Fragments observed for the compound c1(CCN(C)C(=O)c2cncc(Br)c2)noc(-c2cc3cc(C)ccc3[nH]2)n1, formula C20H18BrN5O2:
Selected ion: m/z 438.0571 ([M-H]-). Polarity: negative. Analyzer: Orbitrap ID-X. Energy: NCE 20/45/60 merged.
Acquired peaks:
m/z	intensité [%]	attribution
41.9981	5.0	CNO-
78.9183	100.0	Br-
129.0582	3.1	C9H7N-
130.0655	13.9	C9H8N-
154.0529	5.5
155.0607	29.0
155.9444	18.1	C5H3BrN-
156.0324	5.2
169.0637	3.6	C10H7N3-
170.0479	2.9
171.0553	69.8
181.0759	13.5
197.0581	10.9	C11H7N3O-
212.9653	26.8
224.0812	7.7	C13H10N3O-
438.0548	50.9	C20H17BrN5O2-
